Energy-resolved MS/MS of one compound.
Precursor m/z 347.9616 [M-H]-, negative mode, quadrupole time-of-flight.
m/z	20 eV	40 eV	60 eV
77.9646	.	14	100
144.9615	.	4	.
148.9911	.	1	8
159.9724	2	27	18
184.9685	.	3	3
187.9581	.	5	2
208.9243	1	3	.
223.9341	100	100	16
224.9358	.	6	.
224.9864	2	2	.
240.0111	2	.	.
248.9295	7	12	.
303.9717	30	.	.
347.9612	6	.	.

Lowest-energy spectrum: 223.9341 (C6H4Cl2NO2S-) on top. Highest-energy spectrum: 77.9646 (NO2S-) on top.
{"fragments": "303.9717 C10H8Cl2N3O2S-, 223.9341 C6H4Cl2NO2S-, 77.9646 NO2S-", "formula": "C11H9Cl2N3O4S", "smiles": "Cn1nc(NS(=O)(=O)c2cccc(Cl)c2Cl)cc1C(=O)O"}
